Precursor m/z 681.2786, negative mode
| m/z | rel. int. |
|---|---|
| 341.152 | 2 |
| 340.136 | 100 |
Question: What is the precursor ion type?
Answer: [2M-H]-
Question: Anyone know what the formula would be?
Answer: C20H20FNO3
Question: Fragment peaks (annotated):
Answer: 340.136 C20H19FNO3-
Question: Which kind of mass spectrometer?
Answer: Bruker timsTOF Pro 2
Question: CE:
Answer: 20 eV
Question: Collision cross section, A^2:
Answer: 257.1
